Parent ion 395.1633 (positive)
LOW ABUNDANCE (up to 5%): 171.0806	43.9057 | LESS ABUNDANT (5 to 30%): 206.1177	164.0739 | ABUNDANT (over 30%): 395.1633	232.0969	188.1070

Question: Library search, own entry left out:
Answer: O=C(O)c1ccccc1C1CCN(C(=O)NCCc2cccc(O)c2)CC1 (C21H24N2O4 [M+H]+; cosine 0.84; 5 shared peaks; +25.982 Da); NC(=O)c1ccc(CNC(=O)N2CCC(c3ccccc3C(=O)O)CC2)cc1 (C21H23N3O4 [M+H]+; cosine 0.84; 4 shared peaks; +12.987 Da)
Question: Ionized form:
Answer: [M+H]+
Question: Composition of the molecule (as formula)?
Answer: C19H26N2O5S
Question: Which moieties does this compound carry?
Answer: carboxylic acid; sulfone; urea; benzene ring; piperidine
Question: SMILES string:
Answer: O=C(O)c1ccccc1C1CCN(C(=O)NCC2CCCCS2(=O)=O)CC1
Question: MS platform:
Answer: Orbitrap ID-X
Question: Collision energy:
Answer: NCE 15
